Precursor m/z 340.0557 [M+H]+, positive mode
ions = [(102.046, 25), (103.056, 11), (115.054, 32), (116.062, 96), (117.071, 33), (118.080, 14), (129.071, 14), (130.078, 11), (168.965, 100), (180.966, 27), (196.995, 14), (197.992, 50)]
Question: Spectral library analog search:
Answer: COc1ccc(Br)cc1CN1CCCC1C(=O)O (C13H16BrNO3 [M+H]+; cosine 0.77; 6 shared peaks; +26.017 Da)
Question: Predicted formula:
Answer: C15H18BrNO3
Question: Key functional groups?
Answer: imide, alcohol, benzene ring, aryl bromide
Question: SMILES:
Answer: CCC(O)CN1C(=O)CC(C)(c2ccc(Br)cc2)C1=O
Question: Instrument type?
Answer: Bruker timsTOF Pro 2
Question: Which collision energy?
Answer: 60 eV
Question: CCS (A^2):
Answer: 171.2
